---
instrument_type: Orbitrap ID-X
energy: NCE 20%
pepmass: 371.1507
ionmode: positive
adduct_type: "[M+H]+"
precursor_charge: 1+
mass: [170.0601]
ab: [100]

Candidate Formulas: C13H20FN8O2P (+0.9 ppm), C22H18N4O2 (+1.2 ppm), C22H26OS2 (+2.5 ppm), C12H19FN10OS (-3.7 ppm); 46 CHNOPSFCl formulas within 5 ppm
Formula: C22H18N4O2
Fragments: 170.0601 C11H8NO+
Smiles: Cn1nc(-c2ccccc2NC(=O)c2ccc(-n3cccc3)cc2)ccc1=O
